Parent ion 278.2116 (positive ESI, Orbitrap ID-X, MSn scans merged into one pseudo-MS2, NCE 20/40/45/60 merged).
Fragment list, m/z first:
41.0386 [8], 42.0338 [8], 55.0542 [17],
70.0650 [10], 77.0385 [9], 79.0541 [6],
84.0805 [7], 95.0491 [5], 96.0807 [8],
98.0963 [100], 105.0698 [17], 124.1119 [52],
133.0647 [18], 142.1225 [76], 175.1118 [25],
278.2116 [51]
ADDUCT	[M+H]+
FRAGMENTS	175.1118 C12H15O+, 142.1225 C8H16NO+, 133.0647 C9H9O+, 124.1119 C8H14N+, 98.0963 C6H12N+
FORMULA	C17H27NO2
GROUPS	alcohol; tertiary amine; benzene ring; piperidine
SMILES	CCCc1ccc(OCC(O)CN2CCCCC2)cc1
